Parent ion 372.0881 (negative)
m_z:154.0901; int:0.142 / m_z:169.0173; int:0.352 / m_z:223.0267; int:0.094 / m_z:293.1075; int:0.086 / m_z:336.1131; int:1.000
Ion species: [M+Cl]-
Candidate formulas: C13H24Cl2F3NO (0.0 ppm), C16H20ClN3O3 (-1.8 ppm), C7H16ClF4N9 (+10.0 ppm); 59 CHNOPSFCl formulas within 10 ppm
Formula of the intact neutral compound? C16H20ClN3O3
What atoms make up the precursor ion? C16H20Cl2N3O3-
Formula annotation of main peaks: 336.1131 C16H19ClN3O3-, 293.1075 C15H18ClN2O2-, 169.0173 C7H6ClN2O-
Mass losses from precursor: ClH (hydrogen chloride) to 336.1131
Candidate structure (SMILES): CC(C)N1CC(C(=O)Nc2ccc(C(N)=O)c(Cl)c2)CCC1=O
Any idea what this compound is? N-(4-carbamoyl-3-chlorophenyl)-6-oxo-1-(propan-2-yl)piperidine-3-carboxamide
Instrument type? Bruker timsTOF Pro 2
Energy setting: 40 eV
CCS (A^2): 191.1
